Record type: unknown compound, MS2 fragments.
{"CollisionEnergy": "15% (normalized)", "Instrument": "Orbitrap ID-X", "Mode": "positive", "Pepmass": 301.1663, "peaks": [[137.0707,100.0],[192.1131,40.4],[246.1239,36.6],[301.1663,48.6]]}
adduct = [M+H]+
formula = C16H20N4O2
smiles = Cc1cc(OC2CN(C(=O)c3c(C)nn(C)c3C)C2)ccn1
name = 2-methyl-4-{[1-(1,3,5-trimethyl-1H-pyrazole-4-carbonyl)azetidin-3-yl]oxy}pyridine
